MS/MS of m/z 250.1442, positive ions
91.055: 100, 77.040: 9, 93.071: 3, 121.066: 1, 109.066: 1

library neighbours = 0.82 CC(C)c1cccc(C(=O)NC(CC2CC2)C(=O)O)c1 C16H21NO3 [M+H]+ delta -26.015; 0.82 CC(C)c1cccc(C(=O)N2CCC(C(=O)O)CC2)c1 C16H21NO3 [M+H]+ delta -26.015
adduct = [M+H]+
neutral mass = 249.1365
formula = C14H19NO3
fragments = 91.055 C7H7+, 77.040 C6H5+
diagnostic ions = 77.040 = phenyl
smiles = C1(CNC(=O)COc2cccc(C)c2)CCCO1
name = 2-(3-methylphenoxy)-N-[(oxolan-2-yl)methyl]acetamide
instrument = Bruker timsTOF Pro 2
collision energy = 60 eV
ccs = 162.2
